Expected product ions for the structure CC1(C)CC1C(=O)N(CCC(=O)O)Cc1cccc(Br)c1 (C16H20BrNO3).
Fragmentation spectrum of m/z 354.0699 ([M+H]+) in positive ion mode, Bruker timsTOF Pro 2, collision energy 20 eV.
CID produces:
major (>30%): 97.0653 258.0124. moderate (5-30%): 197.9916 336.0599 354.0697. minor (<5%): 168.9654 240.0028 294.0496.
